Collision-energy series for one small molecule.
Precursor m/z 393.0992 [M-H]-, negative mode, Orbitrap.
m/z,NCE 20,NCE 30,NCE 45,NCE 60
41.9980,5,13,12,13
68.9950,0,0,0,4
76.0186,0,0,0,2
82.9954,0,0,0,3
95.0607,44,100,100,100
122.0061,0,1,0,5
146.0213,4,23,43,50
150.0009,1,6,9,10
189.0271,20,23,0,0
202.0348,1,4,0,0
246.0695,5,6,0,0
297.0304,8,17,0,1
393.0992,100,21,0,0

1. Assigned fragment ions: 41.9980 CNO-
2. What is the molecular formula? C18H17F3N4OS
3. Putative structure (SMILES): Cc1cc(C)n(C(CNC(=O)c2ccc(C(F)(F)F)nc2)c2ccsc2)n1
